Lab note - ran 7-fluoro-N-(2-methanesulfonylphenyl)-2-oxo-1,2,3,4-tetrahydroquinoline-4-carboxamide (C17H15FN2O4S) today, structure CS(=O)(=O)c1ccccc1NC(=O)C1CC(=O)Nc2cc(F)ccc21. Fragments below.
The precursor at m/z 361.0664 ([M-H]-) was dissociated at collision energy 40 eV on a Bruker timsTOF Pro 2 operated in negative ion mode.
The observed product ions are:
164.052 / 100, 170.028 / 69, 146.041 / 55, 162.037 / 54, 155.004 / 24, 134.041 / 13, 136.057 / 13, 156.013 / 7, 107.037 / 6, 190.031 / 5, 78.985 / 5, 196.007 / 3
CCS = 177.3
